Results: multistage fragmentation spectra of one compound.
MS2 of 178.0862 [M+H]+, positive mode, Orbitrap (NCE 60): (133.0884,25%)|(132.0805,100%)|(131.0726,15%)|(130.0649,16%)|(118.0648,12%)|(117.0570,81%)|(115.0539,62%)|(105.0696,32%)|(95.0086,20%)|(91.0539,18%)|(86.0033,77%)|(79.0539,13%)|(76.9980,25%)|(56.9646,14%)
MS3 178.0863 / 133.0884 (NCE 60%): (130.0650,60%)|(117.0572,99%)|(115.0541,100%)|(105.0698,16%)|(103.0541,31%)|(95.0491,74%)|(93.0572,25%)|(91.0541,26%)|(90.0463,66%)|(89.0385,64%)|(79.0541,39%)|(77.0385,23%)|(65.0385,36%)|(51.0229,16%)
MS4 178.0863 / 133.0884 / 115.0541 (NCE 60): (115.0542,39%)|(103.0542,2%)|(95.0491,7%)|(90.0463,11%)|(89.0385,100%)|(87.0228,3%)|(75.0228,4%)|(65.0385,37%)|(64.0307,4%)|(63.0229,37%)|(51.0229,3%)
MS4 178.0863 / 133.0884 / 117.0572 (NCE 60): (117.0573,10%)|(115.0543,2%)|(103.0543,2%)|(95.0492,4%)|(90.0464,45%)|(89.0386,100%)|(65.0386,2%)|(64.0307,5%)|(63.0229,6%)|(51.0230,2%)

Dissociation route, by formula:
C10H12NO2+, minus CHO2 gives C9H11N+, minus H4N gives C9H7+
C10H12NO2+, minus CHO2 gives C9H11N+, minus CH4 gives C8H7N+
{"formula": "C10H11NO2", "smiles": "OC(=O)Cc1ccc2c(c1)NCC2"}
